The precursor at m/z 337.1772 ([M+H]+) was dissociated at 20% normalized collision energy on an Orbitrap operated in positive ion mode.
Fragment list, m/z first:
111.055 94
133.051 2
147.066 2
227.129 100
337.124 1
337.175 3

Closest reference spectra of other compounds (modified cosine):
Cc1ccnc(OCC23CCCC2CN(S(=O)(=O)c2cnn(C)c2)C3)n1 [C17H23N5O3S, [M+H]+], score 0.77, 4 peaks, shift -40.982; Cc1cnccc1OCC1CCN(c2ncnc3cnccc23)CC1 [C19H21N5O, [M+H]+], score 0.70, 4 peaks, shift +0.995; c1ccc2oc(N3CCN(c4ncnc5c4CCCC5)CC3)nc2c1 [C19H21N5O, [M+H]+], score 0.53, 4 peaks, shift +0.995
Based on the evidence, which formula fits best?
C18H20N6O
Resolved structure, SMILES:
Cc1ccnc(OCC23CCCC2CN(c2nccc(C#N)n2)C3)n1
